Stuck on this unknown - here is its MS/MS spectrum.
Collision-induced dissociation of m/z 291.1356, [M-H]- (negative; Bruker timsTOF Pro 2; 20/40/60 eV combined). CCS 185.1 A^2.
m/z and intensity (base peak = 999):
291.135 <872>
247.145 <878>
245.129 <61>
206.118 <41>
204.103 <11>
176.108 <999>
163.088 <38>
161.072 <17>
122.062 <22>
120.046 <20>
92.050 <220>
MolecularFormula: C15H20N2O4. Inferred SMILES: CC(C)CC(=O)Nc1ccc(C(=O)NC(C)C(=O)O)cc1.
